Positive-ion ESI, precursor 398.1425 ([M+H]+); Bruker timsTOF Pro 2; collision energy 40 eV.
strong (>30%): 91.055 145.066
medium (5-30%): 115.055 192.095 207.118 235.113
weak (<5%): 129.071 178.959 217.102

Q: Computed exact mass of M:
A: 397.1348
Q: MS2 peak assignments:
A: 145.066 C10H9O+, 115.055 C9H7+, 91.055 C7H7+
Q: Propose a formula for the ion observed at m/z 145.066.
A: C10H9O+
Q: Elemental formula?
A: C22H23NO4S
Q: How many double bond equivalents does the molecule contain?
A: 12
Q: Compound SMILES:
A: Cc1ccc2occ(CC(=O)N(Cc3ccccc3)C3CCS(=O)(=O)C3)c2c1
Q: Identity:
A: N-benzyl-N-(1,1-dioxo-1lambda6-thiolan-3-yl)-2-(5-methyl-1-benzofuran-3-yl)acetamide
